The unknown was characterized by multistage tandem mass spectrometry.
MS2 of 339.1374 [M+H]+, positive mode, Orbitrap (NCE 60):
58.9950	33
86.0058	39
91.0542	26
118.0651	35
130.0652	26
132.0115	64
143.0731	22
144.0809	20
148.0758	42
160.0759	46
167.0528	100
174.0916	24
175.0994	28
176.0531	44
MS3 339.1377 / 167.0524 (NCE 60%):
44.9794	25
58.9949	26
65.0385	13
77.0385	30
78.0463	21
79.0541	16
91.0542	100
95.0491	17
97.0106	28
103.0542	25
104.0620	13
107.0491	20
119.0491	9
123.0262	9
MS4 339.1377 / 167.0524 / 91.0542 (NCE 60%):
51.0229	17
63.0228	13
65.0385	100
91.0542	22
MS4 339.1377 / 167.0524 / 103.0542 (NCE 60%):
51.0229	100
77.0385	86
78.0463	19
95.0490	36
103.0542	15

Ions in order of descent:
C16H23N2O4S+, minus C7H12N2O3 gives C9H11OS+, minus C2H4OS gives C7H7+
C16H23N2O4S+, minus C7H12N2O3 gives C9H11OS+, minus CH4OS gives C8H7+
Top-ranked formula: C16H22N2O4S
Chemical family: Amino acids, peptides, and analogues
Report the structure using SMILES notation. COc1ccc(C2NC(C(=O)O)CS2)cc1CN1CCOCC1
